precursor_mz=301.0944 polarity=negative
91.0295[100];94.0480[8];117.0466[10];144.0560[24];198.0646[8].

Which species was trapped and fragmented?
[M-H]-
Best-fit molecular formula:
C14H14N4O4
Can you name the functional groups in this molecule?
carboxylic acid, amide, pyridine, pyrazole
Output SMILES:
c1(C(=O)NC2CCOC2C(=O)O)cccc(-n2cccn2)n1
MS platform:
Bruker timsTOF Pro 2
Which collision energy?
60 eV
CCS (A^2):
170.8
